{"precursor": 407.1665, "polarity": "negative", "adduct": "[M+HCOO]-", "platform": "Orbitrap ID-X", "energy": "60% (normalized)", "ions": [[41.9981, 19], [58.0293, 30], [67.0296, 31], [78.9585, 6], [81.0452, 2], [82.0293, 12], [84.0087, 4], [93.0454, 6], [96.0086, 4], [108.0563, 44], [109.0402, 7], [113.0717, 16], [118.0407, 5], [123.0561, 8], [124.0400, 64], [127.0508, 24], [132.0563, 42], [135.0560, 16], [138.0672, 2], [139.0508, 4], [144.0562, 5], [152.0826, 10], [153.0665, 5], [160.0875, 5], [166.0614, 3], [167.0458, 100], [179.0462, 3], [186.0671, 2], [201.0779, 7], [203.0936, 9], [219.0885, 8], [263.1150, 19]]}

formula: C16H22N6O4
class: Carboxylic acids and derivatives / Amino acids, peptides, and analogues
np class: Amino acids and Peptides / Small peptides
name: protirelin
smiles: NC(=O)C1CCCN1C(=O)C(Cc1cnc[nH]1)NC(=O)C1CCC(=O)N1
